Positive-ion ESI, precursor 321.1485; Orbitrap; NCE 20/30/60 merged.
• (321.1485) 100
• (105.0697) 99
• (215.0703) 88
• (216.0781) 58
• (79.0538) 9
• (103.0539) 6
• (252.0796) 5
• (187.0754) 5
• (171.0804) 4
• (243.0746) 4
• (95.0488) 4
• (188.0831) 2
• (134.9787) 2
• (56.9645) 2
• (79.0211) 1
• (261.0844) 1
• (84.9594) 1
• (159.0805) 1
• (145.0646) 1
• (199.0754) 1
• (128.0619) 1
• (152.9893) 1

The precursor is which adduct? [M+H]+
Neutral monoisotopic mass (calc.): 320.1412
Candidate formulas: C21H20O3 (-0.1 ppm), C13H22ClFN4O2 (-1.0 ppm), C16H21ClN4O (+2.6 ppm), C16H20F4O2 (+4.0 ppm); 22 CHNOPSFCl formulas within 5 ppm
Which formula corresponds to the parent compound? C21H20O3
Main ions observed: 216.0781 C13H12O3+, 215.0703 C13H11O3+, 105.0697 C8H9+
Report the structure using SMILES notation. Cc1cccc(COc2cc(C)cc3oc(=O)c4c(c23)CCC4)c1
